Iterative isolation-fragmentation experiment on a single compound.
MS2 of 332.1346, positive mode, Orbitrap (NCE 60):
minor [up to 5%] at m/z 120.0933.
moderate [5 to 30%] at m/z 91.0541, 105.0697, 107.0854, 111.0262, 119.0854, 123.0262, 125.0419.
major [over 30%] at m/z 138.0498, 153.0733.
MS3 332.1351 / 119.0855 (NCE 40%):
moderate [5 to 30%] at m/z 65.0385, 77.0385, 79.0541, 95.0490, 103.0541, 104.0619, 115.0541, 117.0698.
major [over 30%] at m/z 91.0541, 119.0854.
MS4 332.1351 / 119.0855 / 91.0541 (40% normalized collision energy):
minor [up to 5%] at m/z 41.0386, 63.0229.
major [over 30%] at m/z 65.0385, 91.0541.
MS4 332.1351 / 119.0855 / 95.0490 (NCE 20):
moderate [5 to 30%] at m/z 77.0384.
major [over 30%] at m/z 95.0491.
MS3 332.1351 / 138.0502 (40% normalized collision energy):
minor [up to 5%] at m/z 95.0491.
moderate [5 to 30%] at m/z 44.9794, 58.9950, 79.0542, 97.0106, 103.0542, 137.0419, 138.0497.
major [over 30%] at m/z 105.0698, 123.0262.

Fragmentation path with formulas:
C15H26NO3S2+, minus C7H16NO3S gives C8H10S+
Which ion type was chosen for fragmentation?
[M+H]+
Composition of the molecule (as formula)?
C15H25NO3S2
Assigned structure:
CC(C)(C)c1ccc(CNCC2(O)CCS(=O)(=O)CC2)s1
